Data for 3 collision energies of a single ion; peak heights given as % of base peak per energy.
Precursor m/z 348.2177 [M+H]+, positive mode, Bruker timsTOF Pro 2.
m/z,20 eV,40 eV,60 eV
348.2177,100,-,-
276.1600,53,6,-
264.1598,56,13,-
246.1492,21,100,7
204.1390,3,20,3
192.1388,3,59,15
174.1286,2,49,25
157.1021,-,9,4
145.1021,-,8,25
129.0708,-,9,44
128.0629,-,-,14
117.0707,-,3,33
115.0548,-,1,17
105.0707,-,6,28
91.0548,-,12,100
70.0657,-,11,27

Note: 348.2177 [C20H30NO4+] is the top peak at low CE, replaced by 91.0548 [C7H7+] once the energy is high.
1. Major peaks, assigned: 276.1600 C16H22NO3+, 264.1598 C15H22NO3+, 246.1492 C15H20NO2+, 204.1390 C13H18NO+, 192.1388 C12H18NO+, 174.1286 C12H16N+, 145.1021 C11H13+, 129.0708 C10H9+
2. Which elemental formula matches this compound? C20H29NO4
3. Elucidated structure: C1COCCC1OCCC(=O)N1CCC(c2ccccc2)C(CO)C1
